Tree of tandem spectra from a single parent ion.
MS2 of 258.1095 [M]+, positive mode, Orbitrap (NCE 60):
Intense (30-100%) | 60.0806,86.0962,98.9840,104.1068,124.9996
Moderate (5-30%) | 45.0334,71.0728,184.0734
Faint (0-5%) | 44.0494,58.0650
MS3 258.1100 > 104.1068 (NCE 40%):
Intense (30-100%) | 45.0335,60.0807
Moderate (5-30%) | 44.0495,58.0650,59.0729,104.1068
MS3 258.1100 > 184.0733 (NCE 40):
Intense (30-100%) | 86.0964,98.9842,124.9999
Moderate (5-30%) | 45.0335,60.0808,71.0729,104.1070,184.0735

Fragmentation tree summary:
C8H21NO6P+ -(C3H7O5P)-> C5H14NO+
C8H21NO6P+ -(C3H6O2)-> C5H15NO4P+
Formula	C8H21NO6P+
Class	Glycerophospholipids / Glycerophosphocholines
Np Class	Fatty acids > Glycerophospholipids
Name	Choline Alfoscerate
Smiles	C[N+](C)(C)CCOP(=O)(O)OCC(O)CO
